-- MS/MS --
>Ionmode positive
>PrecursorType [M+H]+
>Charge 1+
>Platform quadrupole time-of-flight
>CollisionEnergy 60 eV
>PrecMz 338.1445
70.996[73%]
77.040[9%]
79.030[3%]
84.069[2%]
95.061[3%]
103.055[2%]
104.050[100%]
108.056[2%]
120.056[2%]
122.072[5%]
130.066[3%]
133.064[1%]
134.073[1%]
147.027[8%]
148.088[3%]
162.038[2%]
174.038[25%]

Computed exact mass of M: 337.1361
What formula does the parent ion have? C18H20N5S+
Assign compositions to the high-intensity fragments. 174.038 C10H8NS+; 122.072 C6H8N3+; 77.040 C6H5+
m/z 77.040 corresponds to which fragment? C6H5+
Which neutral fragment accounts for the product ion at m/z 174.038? C8H12N4
Which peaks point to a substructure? 77.040 = phenyl
Formula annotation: C18H19N5S
Double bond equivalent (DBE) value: 12
Structural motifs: tertiary amine; benzene ring; piperazine; thiazole
Write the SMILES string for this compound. c1nccnc1N1CCN(Cc2csc(-c3ccccc3)n2)CC1
